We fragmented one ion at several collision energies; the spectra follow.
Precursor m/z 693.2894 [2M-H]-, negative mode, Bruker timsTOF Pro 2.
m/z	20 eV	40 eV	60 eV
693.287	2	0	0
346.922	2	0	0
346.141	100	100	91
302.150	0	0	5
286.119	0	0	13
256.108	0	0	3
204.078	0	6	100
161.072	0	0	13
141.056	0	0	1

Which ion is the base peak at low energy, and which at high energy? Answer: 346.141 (C17H20N3O5-) and 204.078 (C10H10N3O2-), respectively.
Major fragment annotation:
346.141 C17H20N3O5-; 286.119 C15H16N3O3-; 204.078 C10H10N3O2-; 161.072 C9H9N2O-
Elemental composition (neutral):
C17H21N3O5
Structure, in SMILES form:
CCn1c(=O)[nH]c2ccc(C(=O)NC3(CC(=O)O)CCOCC3)cc21
